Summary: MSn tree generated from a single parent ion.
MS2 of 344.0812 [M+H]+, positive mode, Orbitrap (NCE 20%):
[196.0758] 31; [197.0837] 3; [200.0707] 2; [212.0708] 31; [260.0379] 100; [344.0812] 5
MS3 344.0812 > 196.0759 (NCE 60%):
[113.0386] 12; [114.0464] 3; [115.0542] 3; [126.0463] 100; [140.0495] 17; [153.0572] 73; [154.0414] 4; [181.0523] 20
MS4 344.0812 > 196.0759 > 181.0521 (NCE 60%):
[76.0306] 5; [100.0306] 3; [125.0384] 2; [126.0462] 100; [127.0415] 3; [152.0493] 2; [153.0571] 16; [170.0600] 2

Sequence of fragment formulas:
C15H14N5O3S+ -(C2H4N4O2S)-> C13H10NO+ -(CH3)-> C12H7NO+
Best-fit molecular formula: C15H13N5O3S
Please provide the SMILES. O=S(=O)(Nc1ncn[nH]1)c1ccc2c3c(cccc13)C(=O)N2CC
